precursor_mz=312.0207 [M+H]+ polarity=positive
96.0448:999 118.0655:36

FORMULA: C12H10ClN3O3S
RDBE: 9
GROUPS: nitrile; sulfonamide; benzene ring; aryl chloride
SMILES: S(=O)(=O)(NCc1ncc(C)o1)c1cccc(Cl)c1C#N
INSTRUMENT: Bruker timsTOF Pro 2
COLLISION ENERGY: 40 eV
CCS: 160.8
